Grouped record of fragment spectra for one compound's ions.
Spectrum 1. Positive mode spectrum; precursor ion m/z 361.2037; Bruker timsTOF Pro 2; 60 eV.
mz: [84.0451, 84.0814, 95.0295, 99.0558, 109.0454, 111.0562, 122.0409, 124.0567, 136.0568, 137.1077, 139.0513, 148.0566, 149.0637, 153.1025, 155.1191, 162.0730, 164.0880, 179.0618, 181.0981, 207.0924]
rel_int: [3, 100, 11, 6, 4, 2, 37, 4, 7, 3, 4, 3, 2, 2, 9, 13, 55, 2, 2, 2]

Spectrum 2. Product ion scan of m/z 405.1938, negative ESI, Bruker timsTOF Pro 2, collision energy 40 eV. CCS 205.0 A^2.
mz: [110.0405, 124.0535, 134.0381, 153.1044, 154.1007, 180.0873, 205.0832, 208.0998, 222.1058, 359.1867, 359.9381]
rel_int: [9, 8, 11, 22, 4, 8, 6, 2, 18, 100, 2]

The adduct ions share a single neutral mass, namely 360.1964 from 361.2037 as [M+H]+, 360.1956 from 405.1938 as [M+HCOO]-.
FORMULA	C19H25FN4O2
FRAGMENTS	from the [M+HCOO]- precursor, 359.1867 C19H24FN4O2-; 222.1058 C11H13FN3O-; 110.0405 C6H5FN-
SMILES	O=C(NC1CCN(c2ccc(F)cc2)C1)NC1CCN(C2CCC2)C1=O
NAME	1-(1-cyclobutyl-2-oxopyrrolidin-3-yl)-3-[1-(4-fluorophenyl)pyrrolidin-3-yl]urea
